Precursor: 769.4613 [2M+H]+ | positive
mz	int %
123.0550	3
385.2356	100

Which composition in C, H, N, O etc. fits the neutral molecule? C20H28N6O2
Precursor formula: C40H57N12O4+
Determine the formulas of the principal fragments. 385.2356 C20H29N6O2+
Key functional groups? amide; pyrrolidine; imidazole; pyrazole
Assigned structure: Cc1nn(C)cc1C(=O)N1CC(CNC(=O)C2(C)CC2)C(c2cncn2C)C1
MS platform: Bruker timsTOF Pro 2
Collision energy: 20 eV
CCS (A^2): 282.6
